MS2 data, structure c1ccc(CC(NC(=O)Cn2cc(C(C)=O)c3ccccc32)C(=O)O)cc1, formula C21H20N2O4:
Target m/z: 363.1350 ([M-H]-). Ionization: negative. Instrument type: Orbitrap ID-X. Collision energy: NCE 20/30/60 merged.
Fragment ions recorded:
164.0703 999
172.0754 983
170.0597 980
158.0598 969
363.1327 764
128.0495 464
147.0439 402
41.9979 293
215.0809 289
319.1430 270
116.0496 162
72.0083 150
130.0651 144
157.0521 128
198.0544 52
41.0027 42
172.0392 29
91.0545 25
304.1196 24
276.1375 24
